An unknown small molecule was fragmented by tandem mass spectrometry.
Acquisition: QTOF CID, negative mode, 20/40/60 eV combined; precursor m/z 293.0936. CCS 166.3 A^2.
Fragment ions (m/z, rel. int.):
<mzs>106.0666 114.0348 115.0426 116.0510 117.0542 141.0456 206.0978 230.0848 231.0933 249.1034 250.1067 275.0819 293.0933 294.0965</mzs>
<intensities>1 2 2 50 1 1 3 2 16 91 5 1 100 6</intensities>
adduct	[M-H]-
neutral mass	294.1004
precursor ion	C17H13N2O3-
fragments	249.1034 C16H13N2O-, 231.0933 C16H11N2-, 116.0510 C8H6N-
neutral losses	CO2 (carbon dioxide) to 249.1034
formula	C17H14N2O3
rdbe	12
groups	carboxylic acid; amide; benzene ring; indole
smiles	c1ccc(C(=O)Nc2cc(C(=O)O)ccc2C)c2[nH]ccc12
name	3-(1H-indole-7-amido)-4-methylbenzoic acid
